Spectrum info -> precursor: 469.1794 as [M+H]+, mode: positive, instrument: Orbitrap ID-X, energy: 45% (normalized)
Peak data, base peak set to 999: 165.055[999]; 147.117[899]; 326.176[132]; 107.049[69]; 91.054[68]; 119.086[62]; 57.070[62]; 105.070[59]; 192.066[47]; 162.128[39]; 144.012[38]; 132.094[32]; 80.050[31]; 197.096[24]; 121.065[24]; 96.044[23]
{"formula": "C25H28N2O5S", "diagnostic_ions": "91.054 = benzyl/tropylium, 57.070 = butyl cation", "groups": "carboxylic acid; sulfonamide; benzene ring; pyridine", "smiles": "C(c1ccc(C(C)(C)C)cc1)N(Cc1cccc(OCC(=O)O)c1)S(=O)(=O)c1cccnc1", "name": "Evatanepag"}
